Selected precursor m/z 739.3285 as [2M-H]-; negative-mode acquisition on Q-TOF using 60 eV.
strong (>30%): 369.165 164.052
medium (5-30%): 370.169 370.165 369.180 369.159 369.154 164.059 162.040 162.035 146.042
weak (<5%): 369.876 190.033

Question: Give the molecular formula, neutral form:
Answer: C21H23FN2O3
Question: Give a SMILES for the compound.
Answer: CC(C)OCc1cccc(CNC(=O)C2CC(=O)Nc3cc(F)ccc32)c1
